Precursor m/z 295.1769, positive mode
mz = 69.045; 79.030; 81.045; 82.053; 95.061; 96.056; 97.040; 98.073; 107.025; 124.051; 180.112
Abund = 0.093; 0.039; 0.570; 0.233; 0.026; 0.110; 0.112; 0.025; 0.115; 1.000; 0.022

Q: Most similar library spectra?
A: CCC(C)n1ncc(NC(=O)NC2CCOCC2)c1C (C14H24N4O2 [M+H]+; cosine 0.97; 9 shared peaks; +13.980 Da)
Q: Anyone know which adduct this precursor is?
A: [M+H]+
Q: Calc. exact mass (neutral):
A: 294.1692
Q: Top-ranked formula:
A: C14H22N4O3
Q: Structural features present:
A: carboxylic acid; urea; pyrazole
Q: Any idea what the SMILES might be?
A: CCCCn1ncc(NC(=O)NC2CC(C(=O)O)C2)c1C
Q: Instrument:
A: Bruker timsTOF Pro 2
Q: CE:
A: 60 eV
Q: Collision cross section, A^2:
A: 180.6
